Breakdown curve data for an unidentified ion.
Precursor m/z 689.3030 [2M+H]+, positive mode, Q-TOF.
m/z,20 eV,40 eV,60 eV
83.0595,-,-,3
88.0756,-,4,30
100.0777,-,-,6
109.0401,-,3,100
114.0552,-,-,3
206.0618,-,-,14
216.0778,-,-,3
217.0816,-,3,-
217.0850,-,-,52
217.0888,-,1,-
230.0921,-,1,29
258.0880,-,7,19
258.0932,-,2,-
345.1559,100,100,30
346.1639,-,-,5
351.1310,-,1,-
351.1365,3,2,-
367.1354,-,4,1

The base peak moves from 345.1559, C17H21N4O4+, at the lowest energy to 109.0401, C5H5N2O+, at the highest.
Can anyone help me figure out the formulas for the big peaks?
345.1559 C17H21N4O4+; 258.0880 C13H12N3O3+; 230.0921 C12H12N3O2+; 109.0401 C5H5N2O+; 88.0756 C4H10NO+
Which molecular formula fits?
C17H20N4O4
Annotated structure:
Cn1cc(C(=O)Nc2ccc(OCC(=O)N3CCOCC3)cc2)cn1
